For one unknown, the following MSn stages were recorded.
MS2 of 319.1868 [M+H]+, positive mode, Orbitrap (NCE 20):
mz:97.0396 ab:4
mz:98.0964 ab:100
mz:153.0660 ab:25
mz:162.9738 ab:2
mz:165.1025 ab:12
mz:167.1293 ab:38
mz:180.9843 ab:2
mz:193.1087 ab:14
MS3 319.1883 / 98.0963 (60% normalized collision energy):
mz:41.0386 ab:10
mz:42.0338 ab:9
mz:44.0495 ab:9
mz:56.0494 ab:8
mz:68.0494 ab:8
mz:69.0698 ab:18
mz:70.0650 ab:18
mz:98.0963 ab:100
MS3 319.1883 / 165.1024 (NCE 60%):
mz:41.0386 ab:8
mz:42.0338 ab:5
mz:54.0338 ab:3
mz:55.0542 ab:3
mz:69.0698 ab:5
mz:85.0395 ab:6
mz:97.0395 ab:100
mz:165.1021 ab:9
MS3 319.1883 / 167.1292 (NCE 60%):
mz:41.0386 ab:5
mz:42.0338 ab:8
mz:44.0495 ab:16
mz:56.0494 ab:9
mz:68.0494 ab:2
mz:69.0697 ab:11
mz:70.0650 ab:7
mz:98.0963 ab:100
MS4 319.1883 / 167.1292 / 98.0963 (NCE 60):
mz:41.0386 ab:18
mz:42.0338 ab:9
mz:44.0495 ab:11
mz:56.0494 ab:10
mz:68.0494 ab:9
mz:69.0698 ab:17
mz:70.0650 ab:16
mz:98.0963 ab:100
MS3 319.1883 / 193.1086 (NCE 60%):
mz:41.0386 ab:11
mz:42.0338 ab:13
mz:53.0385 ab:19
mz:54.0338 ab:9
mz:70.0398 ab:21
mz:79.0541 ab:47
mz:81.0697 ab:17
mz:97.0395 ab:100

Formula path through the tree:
C15H23N6O2+, minus C9H11N5O2 gives C6H12N+
C15H23N6O2+, minus C7H8N2O2 gives C8H15N4+, minus C2H3N3 gives C6H12N+
C15H23N6O2+, minus C6H10N2O gives C9H13N4O+
Q: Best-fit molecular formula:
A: C15H22N6O2
Q: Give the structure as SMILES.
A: CC(C)c1cc(NC(=O)N2CCC(Cn3ccnn3)CC2)no1
